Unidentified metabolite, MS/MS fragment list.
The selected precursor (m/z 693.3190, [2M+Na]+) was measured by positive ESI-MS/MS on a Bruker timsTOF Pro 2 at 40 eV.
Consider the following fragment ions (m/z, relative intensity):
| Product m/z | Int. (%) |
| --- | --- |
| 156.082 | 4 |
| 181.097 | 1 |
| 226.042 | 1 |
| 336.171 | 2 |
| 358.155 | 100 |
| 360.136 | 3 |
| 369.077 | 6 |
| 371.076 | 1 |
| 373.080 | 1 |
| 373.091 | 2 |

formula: C17H22FN3O3
smiles: Cc1noc(C)c1CC(C)NC(=O)NCCOc1cccc(F)c1
